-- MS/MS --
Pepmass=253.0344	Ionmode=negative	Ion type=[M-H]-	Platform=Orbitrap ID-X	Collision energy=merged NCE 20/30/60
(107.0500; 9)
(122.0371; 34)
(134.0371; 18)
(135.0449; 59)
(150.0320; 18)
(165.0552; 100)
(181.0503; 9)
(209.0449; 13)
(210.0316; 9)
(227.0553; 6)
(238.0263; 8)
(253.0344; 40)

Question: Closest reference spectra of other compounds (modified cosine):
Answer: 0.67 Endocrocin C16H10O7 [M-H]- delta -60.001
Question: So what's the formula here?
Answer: C11H10O7
Question: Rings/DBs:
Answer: 7
Question: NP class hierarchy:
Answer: Polyketides > Cyclic polyketides
Question: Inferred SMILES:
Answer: COc1c(C)c(O)c(C(=O)O)c2c1C(=O)OC2O
Question: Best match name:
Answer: (+/-)-strobide B
Question: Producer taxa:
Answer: Coccomyces strobi
